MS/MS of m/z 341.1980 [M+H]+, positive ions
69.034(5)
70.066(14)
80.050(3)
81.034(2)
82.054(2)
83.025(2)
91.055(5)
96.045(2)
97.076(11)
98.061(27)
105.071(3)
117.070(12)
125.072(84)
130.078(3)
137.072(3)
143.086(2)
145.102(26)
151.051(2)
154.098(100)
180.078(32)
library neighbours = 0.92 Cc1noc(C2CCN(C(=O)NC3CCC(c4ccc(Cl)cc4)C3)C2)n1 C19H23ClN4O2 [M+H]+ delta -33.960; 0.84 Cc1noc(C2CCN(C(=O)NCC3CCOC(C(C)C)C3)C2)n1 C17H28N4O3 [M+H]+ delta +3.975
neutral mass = 340.1899
formula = C19H24N4O2
groups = urea; benzene ring; pyrrolidine
smiles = Cc1noc(C2CCN(C(=O)NC3CCc4ccccc4CC3)C2)n1
instrument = Bruker timsTOF Pro 2
collision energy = 40 eV
ccs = 180.8
